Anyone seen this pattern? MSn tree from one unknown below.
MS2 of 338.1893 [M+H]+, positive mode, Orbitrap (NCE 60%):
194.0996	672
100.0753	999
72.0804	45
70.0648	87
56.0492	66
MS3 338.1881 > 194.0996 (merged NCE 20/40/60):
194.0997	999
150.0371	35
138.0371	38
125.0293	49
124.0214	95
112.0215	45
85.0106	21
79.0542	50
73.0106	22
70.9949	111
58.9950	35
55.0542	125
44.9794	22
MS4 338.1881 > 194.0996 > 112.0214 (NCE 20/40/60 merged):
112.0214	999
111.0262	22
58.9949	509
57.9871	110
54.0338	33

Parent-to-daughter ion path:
C17H28N3O2S+ -(C6H12N2O2)-> C11H16NS+ -(C6H10)-> C5H6NS+
formula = C17H27N3O2S
smiles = O=C(CN1CCOCC1)NCCc1nc(C2CCCCC2)cs1
